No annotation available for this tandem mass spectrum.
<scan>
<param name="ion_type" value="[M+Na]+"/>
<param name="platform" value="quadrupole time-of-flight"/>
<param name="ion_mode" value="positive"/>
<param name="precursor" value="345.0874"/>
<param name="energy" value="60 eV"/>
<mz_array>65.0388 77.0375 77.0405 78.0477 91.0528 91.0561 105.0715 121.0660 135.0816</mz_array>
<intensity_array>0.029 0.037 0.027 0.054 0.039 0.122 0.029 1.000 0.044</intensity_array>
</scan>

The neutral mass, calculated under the [M+Na]+ assumption, is 345.0874 - 22.9892 = 322.0982 Da.
Formula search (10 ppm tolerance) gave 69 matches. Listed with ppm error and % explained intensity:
C18H14F4O +0.3 ppm, 100%
C18H15ClN4 -1.1 ppm, 100%
C15H18N2O4S -1.7 ppm, 100%
C17H19ClO4 +3.1 ppm, 100%
C23H14O2 -3.7 ppm, 100%
Tied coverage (C15H18N2O4S / C23H14O2). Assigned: C15H18N2O4S | -1.7 ppm | RDBE 8
With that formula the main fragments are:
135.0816 C9H11O+, loss of C6H7N2NaO3S
121.0660 C8H9O+, loss of C7H9N2NaO3S
78.0477 C6H6+, loss of C9H12N2NaO4S
77.0375 C6H5+, loss of C9H13N2NaO4S
Substructures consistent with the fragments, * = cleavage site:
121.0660 *CC(*)c1ccc(CC)o1
The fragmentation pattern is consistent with CCc1ccc(C(COC)NC(=O)c2cc(C(N)=O)cs2)o1, formula C15H18N2O4S.
